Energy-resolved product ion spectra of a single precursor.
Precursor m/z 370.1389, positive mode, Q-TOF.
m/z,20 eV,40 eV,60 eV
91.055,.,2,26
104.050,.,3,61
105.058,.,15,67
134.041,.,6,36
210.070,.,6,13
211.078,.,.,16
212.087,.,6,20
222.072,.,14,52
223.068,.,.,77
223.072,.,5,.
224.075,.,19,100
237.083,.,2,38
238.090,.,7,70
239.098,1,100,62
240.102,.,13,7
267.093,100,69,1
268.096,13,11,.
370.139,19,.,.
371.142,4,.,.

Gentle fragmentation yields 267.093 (C16H12FN2O+) as the main ion, while stronger fragmentation makes 224.075 (C14H9FN2+) the main ion.
Adduct: [M+H]+
Formula: C20H20FN3OS
Smiles: Cc1c(NCc2cc(F)ccc2C#N)cccc1C(=O)N1CCSCC1
